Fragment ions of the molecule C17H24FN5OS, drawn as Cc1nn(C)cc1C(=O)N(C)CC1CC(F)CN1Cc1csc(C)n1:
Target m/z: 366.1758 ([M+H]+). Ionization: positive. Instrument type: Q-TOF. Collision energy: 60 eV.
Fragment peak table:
Large (30-100%): [123.0557]
Medium (5-30%): [70.9951; 112.0217]
Small (0-5%): [82.0285]
